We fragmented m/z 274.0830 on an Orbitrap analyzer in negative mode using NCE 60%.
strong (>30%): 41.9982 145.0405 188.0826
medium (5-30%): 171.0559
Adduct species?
[M-H]-
Formulas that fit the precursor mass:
C13H13N3O4 (-1.2 ppm), C8H13F4N3O3 (+3.5 ppm), C6H19ClN5O3P (-4.1 ppm); 11 CHNOPSFCl formulas within 5 ppm
Predicted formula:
C13H13N3O4
Determine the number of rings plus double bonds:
9
List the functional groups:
carboxylic acid; amide; benzene ring; pyrimidine
What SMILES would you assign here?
CC(NC(=O)CC(=O)O)c1nc(=O)c2ccccc2[nH]1
